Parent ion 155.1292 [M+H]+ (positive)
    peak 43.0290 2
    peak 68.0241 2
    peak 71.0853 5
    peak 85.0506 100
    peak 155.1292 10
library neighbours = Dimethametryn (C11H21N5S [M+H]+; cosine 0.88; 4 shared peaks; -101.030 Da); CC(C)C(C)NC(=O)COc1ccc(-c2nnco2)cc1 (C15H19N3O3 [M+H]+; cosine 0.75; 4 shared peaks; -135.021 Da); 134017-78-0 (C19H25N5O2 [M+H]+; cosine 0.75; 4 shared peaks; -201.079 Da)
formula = C7H14N4
instrument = Orbitrap ID-X
collision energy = NCE 15%
